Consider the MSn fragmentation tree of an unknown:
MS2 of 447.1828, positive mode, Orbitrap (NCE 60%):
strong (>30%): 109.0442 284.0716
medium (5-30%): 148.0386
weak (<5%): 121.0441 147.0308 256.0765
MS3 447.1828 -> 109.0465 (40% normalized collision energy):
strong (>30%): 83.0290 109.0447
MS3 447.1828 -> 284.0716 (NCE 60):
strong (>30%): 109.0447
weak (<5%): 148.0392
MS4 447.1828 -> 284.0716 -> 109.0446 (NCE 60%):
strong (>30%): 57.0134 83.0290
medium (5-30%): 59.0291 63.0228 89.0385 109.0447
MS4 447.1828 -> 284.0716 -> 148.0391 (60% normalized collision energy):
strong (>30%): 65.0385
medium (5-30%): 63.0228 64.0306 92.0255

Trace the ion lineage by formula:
C25H24FN4O3+ -(C9H13N3)-> C16H11FNO3+ -(C9H5NO3)-> C7H6F+
C25H24FN4O3+ -(C9H13N3)-> C16H11FNO3+ -(C8H5FO)-> C8H6NO2+
- How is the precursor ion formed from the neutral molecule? [M+H]+
- State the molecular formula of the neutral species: C25H23FN4O3
- Annotation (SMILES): O=C(c1ccc2c(c1)N(Cc1ccc(F)cc1)C(=O)CO2)N1CCN(c2ccccn2)CC1
- What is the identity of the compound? 4-[(4-FLUOROPHENYL)METHYL]-6-[4-(PYRIDIN-2-YL)PIPERAZINE-1-CARBONYL]-3,4-DIHYDRO-2H-1,4-BENZOXAZIN-3-ONE
